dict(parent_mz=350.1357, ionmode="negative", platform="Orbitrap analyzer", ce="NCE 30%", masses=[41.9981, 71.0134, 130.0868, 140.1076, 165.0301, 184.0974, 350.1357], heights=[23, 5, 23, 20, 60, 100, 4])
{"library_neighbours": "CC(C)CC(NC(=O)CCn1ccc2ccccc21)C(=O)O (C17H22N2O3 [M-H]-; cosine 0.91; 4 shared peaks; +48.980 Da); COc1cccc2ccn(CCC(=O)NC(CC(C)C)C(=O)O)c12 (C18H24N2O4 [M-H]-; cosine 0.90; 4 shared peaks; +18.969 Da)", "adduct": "[M-H]-", "candidate_formulas": "C16H21N3O6 (-0.2 ppm), C13H25ClF3NO4 (+1.6 ppm), C9H24ClF2N7OS (+2.9 ppm); 31 CHNOPSFCl formulas within 5 ppm", "formula": "C16H21N3O6", "smiles": "CC(C)CC(NC(=O)CCNC(=O)c1ccc([N+](=O)[O-])cc1)C(=O)O"}
